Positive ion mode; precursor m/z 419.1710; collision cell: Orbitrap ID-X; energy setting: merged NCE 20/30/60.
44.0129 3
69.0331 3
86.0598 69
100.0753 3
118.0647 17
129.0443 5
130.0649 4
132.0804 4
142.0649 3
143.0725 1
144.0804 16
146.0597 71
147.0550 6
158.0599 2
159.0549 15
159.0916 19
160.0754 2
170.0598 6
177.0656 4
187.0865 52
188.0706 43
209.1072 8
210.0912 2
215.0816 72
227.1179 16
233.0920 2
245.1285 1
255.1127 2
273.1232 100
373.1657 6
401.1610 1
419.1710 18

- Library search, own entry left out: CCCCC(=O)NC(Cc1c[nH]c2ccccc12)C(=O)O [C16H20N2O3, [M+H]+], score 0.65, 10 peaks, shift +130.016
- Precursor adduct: [M+H]+
- Candidate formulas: C17H29F3O6S (+0.1 ppm), C19H27FO9 (-0.4 ppm), C23H22N4O4 (-0.9 ppm), C16H22N10O2S (-2.6 ppm), C17H27ClN4O6 (+4.3 ppm); 80 CHNOPSFCl formulas within 5 ppm
- MolecularFormula: C23H22N4O4
- Precursor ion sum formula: C23H23N4O4+
- Which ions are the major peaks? 273.1232 C15H17N2O3+, 227.1179 C14H15N2O+, 215.0816 C12H11N2O2+, 188.0706 C11H10NO2+, 187.0865 C11H11N2O+, 159.0916 C10H11N2+, 118.0647 C8H8N+, 86.0598 C4H8NO+
- Which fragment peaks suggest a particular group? 159.0916 = tryptophan immonium
- How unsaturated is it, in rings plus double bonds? 15
- Structure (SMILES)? O=C(CCCn1cnc2ccccc2c1=O)NC(Cc1c[nH]c2ccccc12)C(=O)O
